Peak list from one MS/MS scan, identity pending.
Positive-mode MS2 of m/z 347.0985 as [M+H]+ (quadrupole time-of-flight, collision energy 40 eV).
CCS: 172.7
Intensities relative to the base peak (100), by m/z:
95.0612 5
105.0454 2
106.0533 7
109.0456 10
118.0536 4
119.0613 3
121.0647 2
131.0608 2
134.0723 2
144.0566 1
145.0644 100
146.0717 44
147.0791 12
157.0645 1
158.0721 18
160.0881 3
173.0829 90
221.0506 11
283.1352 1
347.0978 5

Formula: C16H15FN4O2S
Smiles: O=S(=O)(Cc1cccc(F)c1)NCc1ccc(-n2cccn2)nc1
Name: 1-(3-fluorophenyl)-N-{[6-(1H-pyrazol-1-yl)pyridin-3-yl]methyl}methanesulfonamide
